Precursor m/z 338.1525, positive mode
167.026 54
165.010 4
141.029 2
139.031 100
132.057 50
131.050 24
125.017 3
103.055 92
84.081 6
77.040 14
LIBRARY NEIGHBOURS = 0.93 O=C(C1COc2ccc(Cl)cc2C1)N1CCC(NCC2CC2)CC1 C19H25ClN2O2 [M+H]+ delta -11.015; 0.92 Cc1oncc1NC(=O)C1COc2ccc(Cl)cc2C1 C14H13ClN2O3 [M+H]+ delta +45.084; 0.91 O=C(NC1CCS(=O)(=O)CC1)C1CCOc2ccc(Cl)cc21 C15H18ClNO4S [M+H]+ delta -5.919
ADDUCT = [M+H]+
CANDIDATE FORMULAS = C11H24ClN7OS (+0.2 ppm), C18H24ClNO3 (+2.2 ppm), C13H25Cl2N5O (+4.8 ppm), C17H21F2N3S (+8.3 ppm); 49 CHNOPSFCl formulas within 10 ppm
FORMULA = C18H24ClNO3
PRECURSOR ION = C18H25ClNO3+
FRAGMENTS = 167.026 C9H8ClO+; 139.031 C8H8Cl+; 103.055 C8H7+
SMILES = CCCC1(O)CCN(C(=O)C2CCOc3ccc(Cl)cc32)CC1
INSTRUMENT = Bruker timsTOF Pro 2
COLLISION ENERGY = 60 eV
CCS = 181.0
